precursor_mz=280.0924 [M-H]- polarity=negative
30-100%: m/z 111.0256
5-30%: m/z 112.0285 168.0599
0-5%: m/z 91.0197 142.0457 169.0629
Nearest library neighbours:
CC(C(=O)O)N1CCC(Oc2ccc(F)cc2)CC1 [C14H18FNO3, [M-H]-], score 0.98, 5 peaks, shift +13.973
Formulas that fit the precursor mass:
C13H16FN3OS (-0.5 ppm), C10H14F3N3O3 (+3.4 ppm), C16H15N3S (+3.6 ppm), C12H15N3O5 (-5.3 ppm), C10H17ClF5N (+9.6 ppm); 24 CHNOPSFCl formulas within 10 ppm
Deduce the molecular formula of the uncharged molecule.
C13H16FN3OS
Label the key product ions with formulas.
168.0599 C7H10N3S-, 111.0256 C6H4FO-
Calc. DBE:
7
Q: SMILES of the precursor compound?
CC(C)c1nnc(SCCOc2ccc(F)cc2)[nH]1
Instrument:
Bruker timsTOF Pro 2
Which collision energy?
20 eV
Collision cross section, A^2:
165.3
